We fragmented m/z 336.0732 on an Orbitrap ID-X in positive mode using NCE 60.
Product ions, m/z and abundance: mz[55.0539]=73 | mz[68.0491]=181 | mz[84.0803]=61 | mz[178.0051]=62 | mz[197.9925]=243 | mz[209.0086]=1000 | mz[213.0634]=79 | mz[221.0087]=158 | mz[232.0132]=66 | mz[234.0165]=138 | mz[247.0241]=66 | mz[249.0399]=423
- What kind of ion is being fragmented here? [M+H]+
- Neutral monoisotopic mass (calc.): 335.0648
- Proposed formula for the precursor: C13H14ClF3N3O2+
- What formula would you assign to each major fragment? 249.0399 C10H9ClF3N2+, 247.0241 C10H7ClF3N2+, 232.0132 C10H6ClF3N+, 221.0087 C8H5ClF3N2+, 213.0634 C10H8F3N2+, 209.0086 C7H5ClF3N2+, 68.0491 C4H6N+, 55.0539 C4H7+
- Fragment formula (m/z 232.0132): C10H6ClF3N+
- The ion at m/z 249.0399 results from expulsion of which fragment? C3H5NO2
- Molecular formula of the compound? C13H13ClF3N3O2
- Sum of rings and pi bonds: 7
- What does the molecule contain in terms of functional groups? aniline nitrogen, carbamate, pyridine, pyrrolidine, trifluoromethyl, aryl chloride
- Give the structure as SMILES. O=C1OCCN1C1CCN(c2ncc(C(F)(F)F)cc2Cl)C1
